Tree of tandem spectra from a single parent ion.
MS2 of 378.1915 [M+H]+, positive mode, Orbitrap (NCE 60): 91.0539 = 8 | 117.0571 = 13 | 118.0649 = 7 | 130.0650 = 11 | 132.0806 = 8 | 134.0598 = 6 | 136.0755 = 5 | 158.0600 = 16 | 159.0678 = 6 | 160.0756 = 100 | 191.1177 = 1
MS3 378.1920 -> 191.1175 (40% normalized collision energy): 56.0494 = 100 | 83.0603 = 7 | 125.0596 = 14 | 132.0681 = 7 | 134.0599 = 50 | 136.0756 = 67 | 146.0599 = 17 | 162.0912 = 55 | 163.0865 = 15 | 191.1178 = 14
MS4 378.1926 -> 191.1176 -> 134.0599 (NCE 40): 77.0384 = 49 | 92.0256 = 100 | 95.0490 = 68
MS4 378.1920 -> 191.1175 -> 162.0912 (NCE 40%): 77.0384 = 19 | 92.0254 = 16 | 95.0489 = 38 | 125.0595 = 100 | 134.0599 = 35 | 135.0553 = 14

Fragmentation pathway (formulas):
C21H24N5O2+ -(C10H9N3O)-> C11H15N2O+ -(C3H7N)-> C8H8NO+
C21H24N5O2+ -(C10H9N3O)-> C11H15N2O+ -(CH3N)-> C10H12NO+
{"formula": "C21H23N5O2", "smiles": "COc1cccc(N2CCN(C(=O)c3cn(-c4ccc(C)cc4)nn3)CC2)c1", "name": "1-(3-methoxyphenyl)-4-[1-(4-methylphenyl)-1H-1,2,3-triazole-4-carbonyl]piperazine"}
